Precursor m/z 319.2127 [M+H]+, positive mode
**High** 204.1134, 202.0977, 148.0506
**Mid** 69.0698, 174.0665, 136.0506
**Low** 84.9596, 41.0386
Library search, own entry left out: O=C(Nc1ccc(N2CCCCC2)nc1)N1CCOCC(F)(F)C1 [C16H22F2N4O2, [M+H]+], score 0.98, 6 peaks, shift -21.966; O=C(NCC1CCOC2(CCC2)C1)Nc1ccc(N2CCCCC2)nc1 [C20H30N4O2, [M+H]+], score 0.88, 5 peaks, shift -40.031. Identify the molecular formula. C17H26N4O2. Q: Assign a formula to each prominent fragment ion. 204.1134 C11H14N3O+, 202.0977 C11H12N3O+, 174.0665 C9H8N3O+, 148.0506 C7H6N3O+, 69.0698 C5H9+. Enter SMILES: CCC1(O)CCN(C(=O)Nc2ccc(N3CCCCC3)nc2)C1. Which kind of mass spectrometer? Orbitrap ID-X. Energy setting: NCE 60%.
